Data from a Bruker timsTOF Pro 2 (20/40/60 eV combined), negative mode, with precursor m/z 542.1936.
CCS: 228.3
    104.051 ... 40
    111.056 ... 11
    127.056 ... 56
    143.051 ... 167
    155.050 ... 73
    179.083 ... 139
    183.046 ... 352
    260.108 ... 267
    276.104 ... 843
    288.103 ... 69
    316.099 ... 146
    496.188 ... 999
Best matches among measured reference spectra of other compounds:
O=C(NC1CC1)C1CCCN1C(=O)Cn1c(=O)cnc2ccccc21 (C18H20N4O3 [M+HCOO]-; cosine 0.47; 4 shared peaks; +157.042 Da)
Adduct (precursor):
[M+HCOO]-
Which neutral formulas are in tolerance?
C29H27N3O5 (+0.7 ppm), C22H37Cl2NO7 (+1.4 ppm), C20H32N7O4PS (-4.0 ppm); 298 CHNOPSFCl formulas within 10 ppm
What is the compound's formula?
C29H27N3O5
The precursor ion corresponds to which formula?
C30H28N3O7-
What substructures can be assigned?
amide, benzene ring, piperazine, furan
Suggested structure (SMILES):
O=C(NCc1ccccc1)c1cc2ccccc2cc1OCC(=O)N1CCN(C(=O)c2ccco2)CC1
